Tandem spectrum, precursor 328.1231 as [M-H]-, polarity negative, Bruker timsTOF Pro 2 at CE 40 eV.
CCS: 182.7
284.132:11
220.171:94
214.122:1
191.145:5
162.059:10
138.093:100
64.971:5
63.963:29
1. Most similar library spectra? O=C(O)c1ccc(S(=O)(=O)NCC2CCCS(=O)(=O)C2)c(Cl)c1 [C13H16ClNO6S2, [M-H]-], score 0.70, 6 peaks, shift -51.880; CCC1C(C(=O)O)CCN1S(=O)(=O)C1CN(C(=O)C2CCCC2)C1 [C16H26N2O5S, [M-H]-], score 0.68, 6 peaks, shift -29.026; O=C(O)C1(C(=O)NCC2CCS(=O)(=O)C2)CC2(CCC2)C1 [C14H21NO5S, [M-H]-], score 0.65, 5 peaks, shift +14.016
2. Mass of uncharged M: 329.1297
3. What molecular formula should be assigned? C15H23NO5S
4. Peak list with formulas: 284.132 C14H22NO3S-; 220.171 C14H22NO-; 191.145 C13H19O-; 162.059 C6H12NO2S-; 138.093 C8H12NO-; 64.971 HO2S-; 63.963 O2S-
5. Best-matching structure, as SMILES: O=C(O)C1(C(=O)NCC2CCS(=O)(=O)CC2)CC2(CCC2)C1
